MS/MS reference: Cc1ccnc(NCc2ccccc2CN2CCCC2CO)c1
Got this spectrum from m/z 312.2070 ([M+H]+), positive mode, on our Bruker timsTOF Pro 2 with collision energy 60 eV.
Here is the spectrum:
77.040 : 154,
79.055 : 91,
92.051 : 1000,
103.055 : 283,
105.071 : 533,
182.097 : 158,
195.094 : 145,
209.108 : 313
